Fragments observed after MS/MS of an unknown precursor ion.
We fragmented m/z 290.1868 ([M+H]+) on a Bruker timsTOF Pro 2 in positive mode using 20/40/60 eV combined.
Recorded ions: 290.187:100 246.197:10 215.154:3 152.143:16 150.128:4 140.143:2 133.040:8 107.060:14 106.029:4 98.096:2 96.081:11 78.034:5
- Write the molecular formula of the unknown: C16H23N3O2
- SMILES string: CN1CCC(C2CCN(c3ncccc3C(=O)O)C2)CC1
